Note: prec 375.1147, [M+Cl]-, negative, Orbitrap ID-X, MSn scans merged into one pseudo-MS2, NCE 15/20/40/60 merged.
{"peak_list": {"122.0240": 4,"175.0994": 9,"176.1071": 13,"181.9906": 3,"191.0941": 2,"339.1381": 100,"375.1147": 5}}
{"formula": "C16H24N2O4S", "fragments": "339.1381 C16H23N2O4S-", "smiles": "c1cc(NC(=O)C(C)(C)C)ccc1S(=O)(=O)NCC1CCCO1", "name": "2,2-dimethyl-N-(4-{[(tetrahydro-2-furanylmethyl)amino]sulfonyl}phenyl)propanamide"}
